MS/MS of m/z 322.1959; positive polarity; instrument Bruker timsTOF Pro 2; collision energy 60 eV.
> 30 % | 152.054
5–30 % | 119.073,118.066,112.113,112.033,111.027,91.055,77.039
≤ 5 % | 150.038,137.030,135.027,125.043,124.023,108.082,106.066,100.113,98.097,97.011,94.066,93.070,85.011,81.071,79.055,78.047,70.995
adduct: [M+H]+
neutral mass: 321.1875
formula: C17H27N3OS
rdbe: 6
groups: amide, tertiary amine, piperidine, thiazole
smiles: C(=O)(CN(C)Cc1nc2c(s1)CCCC2)N1CCCC(C)C1
